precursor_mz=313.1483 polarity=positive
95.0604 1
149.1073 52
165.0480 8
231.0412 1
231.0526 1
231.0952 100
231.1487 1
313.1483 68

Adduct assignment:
[M+H]+
Empirical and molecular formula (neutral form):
C17H20N4S
Output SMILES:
Cc1cccc2sc(N3CCCCC3c3cnn(C)c3)nc12
Which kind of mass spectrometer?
Orbitrap ID-X
Collision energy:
20% (normalized)
